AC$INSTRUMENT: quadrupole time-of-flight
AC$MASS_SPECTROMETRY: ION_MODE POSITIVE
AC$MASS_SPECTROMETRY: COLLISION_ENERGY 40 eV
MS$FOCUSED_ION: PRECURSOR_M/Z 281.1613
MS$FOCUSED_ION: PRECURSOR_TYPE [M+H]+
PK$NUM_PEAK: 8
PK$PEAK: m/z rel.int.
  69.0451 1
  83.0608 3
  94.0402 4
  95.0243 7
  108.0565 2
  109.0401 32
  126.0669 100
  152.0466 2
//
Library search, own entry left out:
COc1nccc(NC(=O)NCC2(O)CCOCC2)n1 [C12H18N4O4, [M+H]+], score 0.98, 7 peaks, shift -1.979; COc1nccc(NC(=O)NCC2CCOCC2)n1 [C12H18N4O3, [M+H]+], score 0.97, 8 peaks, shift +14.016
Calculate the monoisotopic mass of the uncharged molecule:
280.1535
Candidate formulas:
C13H20N4O3 (+1.7 ppm), C12H25ClN2O3 (-4.8 ppm), C13H23ClF2N2 (+8.0 ppm); 11 CHNOPSFCl formulas within 10 ppm
Formula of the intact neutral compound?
C13H20N4O3
Which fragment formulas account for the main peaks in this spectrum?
126.0669 C5H8N3O+, 109.0401 C5H5N2O+, 95.0243 C4H3N2O+, 94.0402 C4H4N3+, 83.0608 C4H7N2+
Identify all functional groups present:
methoxy; urea; pyrimidine
Proper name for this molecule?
1-(2,2-dimethyloxan-4-yl)-3-(2-methoxypyrimidin-4-yl)urea
SMILES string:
COc1nccc(NC(=O)NC2CCOC(C)(C)C2)n1
